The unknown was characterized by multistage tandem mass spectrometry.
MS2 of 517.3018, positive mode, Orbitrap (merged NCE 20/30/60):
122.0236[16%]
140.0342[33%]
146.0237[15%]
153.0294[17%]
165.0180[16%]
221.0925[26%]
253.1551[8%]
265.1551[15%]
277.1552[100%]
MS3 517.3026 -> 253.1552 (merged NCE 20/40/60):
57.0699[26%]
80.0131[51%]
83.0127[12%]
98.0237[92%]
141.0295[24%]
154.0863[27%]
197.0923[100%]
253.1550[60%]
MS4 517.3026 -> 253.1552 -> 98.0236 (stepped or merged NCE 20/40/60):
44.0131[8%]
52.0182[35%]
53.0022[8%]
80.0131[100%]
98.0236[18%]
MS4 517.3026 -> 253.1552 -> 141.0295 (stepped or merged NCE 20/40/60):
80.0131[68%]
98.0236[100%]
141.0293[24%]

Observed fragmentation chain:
C27H41N4O6+ -(C14H20N2O3)-> C13H21N2O3+ -(C9H17NO)-> C4H4NO2+
1. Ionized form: [M+H]+
2. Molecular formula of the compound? C27H40N4O6
3. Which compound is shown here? DiBAC4(3)
4. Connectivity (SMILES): CCCCN1C(=O)C(=CC=CC2C(=O)N(CCCC)C(=O)N(CCCC)C2=O)C(=O)N(CCCC)C1=O
